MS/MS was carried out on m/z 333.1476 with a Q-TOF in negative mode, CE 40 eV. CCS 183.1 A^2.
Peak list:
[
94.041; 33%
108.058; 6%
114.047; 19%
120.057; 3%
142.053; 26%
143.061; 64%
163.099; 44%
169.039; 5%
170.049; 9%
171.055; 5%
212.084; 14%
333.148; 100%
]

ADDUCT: [M-H]-
NEUTRAL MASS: 334.1542
FRAGMENTS: 163.099 C8H11N4-, 143.061 C9H7N2-, 94.041 C4H4N3-
FORMULA: C18H18N6O
RDBE: 13
GROUPS: amide, aniline nitrogen, benzene ring, piperazine, pyrazole
SMILES: O=C(c1c[nH]nc1-c1ccccc1)N1CCN(c2cnccn2)CC1
